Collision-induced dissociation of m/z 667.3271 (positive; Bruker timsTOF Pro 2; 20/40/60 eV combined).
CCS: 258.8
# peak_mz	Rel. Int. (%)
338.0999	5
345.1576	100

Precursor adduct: [2M+Na]+
Composition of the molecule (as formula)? C20H22N2O2
Label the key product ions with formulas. 345.1576 C20H22N2NaO2+
